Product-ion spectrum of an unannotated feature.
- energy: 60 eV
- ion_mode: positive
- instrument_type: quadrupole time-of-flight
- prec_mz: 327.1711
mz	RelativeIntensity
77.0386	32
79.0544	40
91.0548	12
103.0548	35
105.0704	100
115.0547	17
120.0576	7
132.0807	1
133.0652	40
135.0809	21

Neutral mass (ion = [M+H]+): 327.1711 - 1.0073 = 326.1638 Da.
Of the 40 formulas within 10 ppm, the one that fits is C19H22N2O3 (+2.4 ppm, RDBE 10).
Fragment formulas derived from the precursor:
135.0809 C9H11O+, loss of C10H12N2O2
133.0652 C9H9O+, loss of C10H14N2O2
115.0547 C9H7+, loss of C10H16N2O3
105.0704 C8H9+, loss of C11H14N2O3
103.0548 C8H7+, loss of C11H16N2O3
79.0544 C6H7+, loss of C13H16N2O3
77.0386 C6H5+, loss of C13H18N2O3; phenyl
Product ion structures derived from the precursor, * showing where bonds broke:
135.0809 *CCc1ccccc1OC
133.0652 *C1c2ccccc2CC1O
115.0547 *C1Cc2ccccc2C1*
105.0704 *CCc1ccccc1*
Formula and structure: C19H22N2O3; COc1ccccc1CCNC(=O)NC1c2ccccc2CC1O
